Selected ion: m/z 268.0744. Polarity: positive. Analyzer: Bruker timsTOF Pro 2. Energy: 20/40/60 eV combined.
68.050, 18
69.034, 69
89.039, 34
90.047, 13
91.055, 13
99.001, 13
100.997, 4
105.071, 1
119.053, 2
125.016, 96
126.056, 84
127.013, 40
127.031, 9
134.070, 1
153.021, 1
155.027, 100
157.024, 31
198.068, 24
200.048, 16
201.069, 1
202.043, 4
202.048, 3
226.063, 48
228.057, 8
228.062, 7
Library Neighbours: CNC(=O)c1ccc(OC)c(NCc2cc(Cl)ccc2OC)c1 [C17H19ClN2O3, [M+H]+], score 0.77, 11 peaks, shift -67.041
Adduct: [M+H-NH3]+
Candidate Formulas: C12H9FN8 (+0.9 ppm), C13H17ClN2O3 (+3.2 ppm), C8H18Cl2N6O (+6.2 ppm); 31 CHNOPSFCl formulas within 10 ppm
Formula: C13H17ClN2O3
Fragments: 226.063 C11H13ClNO2+, 198.068 C10H13ClNO+, 155.027 C8H8ClO+, 126.056 C6H8NO2+, 125.016 C7H6Cl+, 89.039 C7H5+, 69.034 C4H5O+, 68.050 C4H6N+
Diagnostic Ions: 125.016 = chlorobenzyl
Smiles: NC(=O)CC(C)NC(=O)COc1ccc(Cl)cc1C
